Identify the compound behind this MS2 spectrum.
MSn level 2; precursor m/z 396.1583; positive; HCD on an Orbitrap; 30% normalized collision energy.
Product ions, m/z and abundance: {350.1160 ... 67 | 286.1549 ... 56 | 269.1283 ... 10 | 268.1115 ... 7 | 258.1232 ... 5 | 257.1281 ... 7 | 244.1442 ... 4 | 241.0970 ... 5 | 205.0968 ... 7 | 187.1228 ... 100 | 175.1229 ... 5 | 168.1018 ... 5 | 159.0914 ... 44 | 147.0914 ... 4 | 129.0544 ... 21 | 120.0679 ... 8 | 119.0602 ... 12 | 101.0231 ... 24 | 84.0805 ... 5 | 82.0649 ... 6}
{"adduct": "[M+H]+", "formula": "C18H25N3O5S", "smiles": "CCOC(=O)CCC(=O)N1CCC(N2c3ccccc3N(C)S2(=O)=O)CC1"}
